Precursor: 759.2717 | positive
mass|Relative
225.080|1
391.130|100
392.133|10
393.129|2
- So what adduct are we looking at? [2M+Na]+
- Which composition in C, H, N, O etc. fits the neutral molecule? C20H21ClN4O
- Which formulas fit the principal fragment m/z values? 391.130 C20H21ClN4NaO+
- Suggested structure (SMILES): Cn1nc(CCNC(=O)N2CCc3cc(Cl)ccc3C2)c2ccccc21
- Which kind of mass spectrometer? Bruker timsTOF Pro 2
- Which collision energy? 40 eV
- Collision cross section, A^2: 265.0
